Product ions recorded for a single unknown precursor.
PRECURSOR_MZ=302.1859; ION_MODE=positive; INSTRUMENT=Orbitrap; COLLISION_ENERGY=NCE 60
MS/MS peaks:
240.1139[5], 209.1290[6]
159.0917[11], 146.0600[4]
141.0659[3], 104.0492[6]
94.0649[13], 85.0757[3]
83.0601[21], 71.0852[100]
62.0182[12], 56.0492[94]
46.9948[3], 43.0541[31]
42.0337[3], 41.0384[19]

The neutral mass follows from [M+H]+ as 302.1859 - 1.0073 = 301.1786 Da.
Formula: C17H23N3O2, -1.3 ppm, RDBE 8 (one of 9 candidates at 5 ppm).
Assign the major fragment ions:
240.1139 C14H14N3O+, loss of C3H10O
209.1290 C11H17N2O2+, loss of C6H7N
159.0917 C10H11N2+, loss of C7H13NO2
94.0649 C6H8N+, loss of C11H16N2O2
83.0601 C4H7N2+, loss of C13H17NO2
71.0852 C5H11+, loss of C12H13N3O2
56.0492 C3H6N+, loss of C14H18N2O2
43.0541 C3H7+, loss of C14H17N3O2
41.0384 C3H5+, loss of C14H19N3O2
Proposed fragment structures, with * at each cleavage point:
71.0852 *C(C)CCC
Record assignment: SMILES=c1(-n2c(=O)c(NC(=O)C(C)CCC)c(C)n2C)ccccc1; formula=C17H23N3O2
